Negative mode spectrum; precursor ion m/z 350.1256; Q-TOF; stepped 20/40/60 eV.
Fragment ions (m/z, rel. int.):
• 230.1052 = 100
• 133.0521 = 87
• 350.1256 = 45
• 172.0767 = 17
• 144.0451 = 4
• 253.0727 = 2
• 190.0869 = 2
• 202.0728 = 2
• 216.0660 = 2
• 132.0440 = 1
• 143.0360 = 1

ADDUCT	[M-H]-
FORMULA	C18H17N5O3
SMILES	O=C(Nc1ccc2nncn2c1)C1CCCN1C(=O)c1ccccc1O
